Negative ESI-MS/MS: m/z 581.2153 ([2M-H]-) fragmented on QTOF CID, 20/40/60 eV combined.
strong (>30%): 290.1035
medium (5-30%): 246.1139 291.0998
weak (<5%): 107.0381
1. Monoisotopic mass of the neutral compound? 291.1107
2. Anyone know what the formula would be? C15H17NO5
3. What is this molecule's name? 2-hydroxy-5-{2-methyl-7-oxabicyclo[2.2.1]heptane-2-amido}benzoic acid
4. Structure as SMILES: CC1(C(=O)Nc2ccc(O)c(C(=O)O)c2)CC2CCC1O2
